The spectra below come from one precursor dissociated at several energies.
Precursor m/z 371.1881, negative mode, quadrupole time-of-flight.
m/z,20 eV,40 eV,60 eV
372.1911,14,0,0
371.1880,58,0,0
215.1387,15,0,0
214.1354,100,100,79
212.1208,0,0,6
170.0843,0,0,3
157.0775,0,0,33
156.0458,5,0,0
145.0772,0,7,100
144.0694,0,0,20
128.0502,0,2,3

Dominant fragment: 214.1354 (C13H16N3-) at low energy, 145.0772 (C9H9N2-) at high energy.
{"adduct": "[M-H]-", "fragments": "214.1354 C13H16N3-; 157.0775 C10H9N2-; 145.0772 C9H9N2-; 144.0694 C9H8N2-", "formula": "C23H24N4O", "smiles": "Cc1ccc2[nH]c(C3CCCN(C(=O)Cc4c[nH]c5ccccc45)C3)nc2c1"}
